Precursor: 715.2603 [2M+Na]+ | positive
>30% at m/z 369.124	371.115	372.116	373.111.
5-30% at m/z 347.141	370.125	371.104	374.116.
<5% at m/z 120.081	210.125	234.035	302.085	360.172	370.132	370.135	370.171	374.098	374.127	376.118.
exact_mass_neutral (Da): 346.1351. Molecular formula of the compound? C18H22N2O3S. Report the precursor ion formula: C36H44N4NaO6S2+. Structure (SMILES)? CCNS(=O)(=O)c1ccc(CC(=O)N(C)c2ccc(C)cc2)cc1. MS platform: Bruker timsTOF Pro 2. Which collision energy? 60 eV. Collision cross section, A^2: 268.7.
